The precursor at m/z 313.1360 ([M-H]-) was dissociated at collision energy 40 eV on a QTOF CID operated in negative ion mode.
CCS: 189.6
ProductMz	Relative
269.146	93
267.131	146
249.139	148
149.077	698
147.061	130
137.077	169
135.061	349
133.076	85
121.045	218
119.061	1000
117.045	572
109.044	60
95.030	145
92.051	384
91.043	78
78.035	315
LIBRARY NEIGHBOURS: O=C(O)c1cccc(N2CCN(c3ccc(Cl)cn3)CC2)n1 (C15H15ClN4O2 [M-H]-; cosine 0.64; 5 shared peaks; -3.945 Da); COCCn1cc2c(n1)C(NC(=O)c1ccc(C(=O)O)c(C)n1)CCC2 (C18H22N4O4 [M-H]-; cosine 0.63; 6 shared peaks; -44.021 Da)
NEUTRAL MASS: 314.1431
FORMULA: C18H19FN2O2
PRECURSOR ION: C18H18FN2O2-
FRAGMENTS: 149.077 C10H10F-; 119.061 C7H7N2-; 117.045 C7H5N2-
SMILES: O=C(O)c1cncc(CN2CCC(c3cccc(F)c3)CC2)c1
